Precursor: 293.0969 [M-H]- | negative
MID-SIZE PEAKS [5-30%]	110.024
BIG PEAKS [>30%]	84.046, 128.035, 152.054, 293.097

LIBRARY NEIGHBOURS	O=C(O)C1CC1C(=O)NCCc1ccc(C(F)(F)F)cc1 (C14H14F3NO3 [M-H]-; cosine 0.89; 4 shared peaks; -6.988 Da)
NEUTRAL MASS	294.1038
FORMULA	C14H18N2O3S
PRECURSOR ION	C14H17N2O3S-
GROUPS	carboxylic acid, amide, thiazole
SMILES	N(CCc1nc2c(s1)CCCC2)C(=O)C1CC1C(=O)O
INSTRUMENT	Bruker timsTOF Pro 2
COLLISION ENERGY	20 eV
CCS	166.8
